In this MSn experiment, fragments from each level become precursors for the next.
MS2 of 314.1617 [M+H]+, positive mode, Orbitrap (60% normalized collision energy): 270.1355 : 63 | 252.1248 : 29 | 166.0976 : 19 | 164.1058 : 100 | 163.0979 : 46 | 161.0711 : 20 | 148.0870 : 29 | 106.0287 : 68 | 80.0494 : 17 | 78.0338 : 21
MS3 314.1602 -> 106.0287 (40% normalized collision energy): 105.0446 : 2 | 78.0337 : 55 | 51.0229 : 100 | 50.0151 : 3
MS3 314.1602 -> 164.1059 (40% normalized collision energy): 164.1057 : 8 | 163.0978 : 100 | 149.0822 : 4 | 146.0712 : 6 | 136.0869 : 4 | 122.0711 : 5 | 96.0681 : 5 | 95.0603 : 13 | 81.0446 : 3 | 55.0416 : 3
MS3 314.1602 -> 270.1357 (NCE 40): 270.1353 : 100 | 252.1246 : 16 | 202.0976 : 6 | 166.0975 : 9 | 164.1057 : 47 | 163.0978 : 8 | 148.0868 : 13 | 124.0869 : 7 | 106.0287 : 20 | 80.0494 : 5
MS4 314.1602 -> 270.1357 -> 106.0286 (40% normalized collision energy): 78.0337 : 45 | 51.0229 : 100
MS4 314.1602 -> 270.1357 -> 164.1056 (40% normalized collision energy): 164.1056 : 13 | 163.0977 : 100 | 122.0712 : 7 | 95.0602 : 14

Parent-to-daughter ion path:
C16H20N5O2+ -(C10H16N4O)-> C6H4NO+
C16H20N5O2+ -(C8H8NO2)-> C8H12N4+
C16H20N5O2+ -(C2H4O)-> C14H16N5O+ -(C8H12N4)-> C6H4NO+
C16H20N5O2+ -(C2H4O)-> C14H16N5O+ -(C6H4NO)-> C8H12N4+
FORMULA	C16H19N5O2
SMILES	Cc1nc(N2CCOCC2)nc(C)c1NC(=O)c1ccncc1
